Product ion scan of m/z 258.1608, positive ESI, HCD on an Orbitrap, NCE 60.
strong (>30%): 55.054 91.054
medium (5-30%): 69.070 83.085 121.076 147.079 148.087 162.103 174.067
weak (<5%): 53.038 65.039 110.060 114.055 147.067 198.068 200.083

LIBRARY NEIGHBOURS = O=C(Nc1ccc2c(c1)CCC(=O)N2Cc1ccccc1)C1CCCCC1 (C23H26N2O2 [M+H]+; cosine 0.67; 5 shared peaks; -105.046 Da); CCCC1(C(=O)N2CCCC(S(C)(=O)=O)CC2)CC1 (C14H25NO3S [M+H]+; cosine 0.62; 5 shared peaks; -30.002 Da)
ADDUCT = [M+H]+
FORMULA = C15H19N3O
FRAGMENTS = 148.087 C8H10N3+; 91.054 C7H7+; 55.054 C4H7+
GROUPS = amide, pyridine, imidazole
SMILES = Cc1cccn2c(NC(=O)C(C)C3CCC3)cnc12
